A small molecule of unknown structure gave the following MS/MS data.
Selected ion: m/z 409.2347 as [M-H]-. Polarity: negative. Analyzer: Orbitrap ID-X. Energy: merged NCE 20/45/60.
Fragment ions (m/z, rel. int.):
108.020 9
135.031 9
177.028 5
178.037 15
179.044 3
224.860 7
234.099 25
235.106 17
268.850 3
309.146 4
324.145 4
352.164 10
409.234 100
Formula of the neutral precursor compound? C22H30N6O2
Connectivity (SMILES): CCCCOc1nc(N)c2c(n1)N(Cc1cccc(CN3CCCC3)c1)CC(=O)N2
Common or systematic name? Vesatolimod
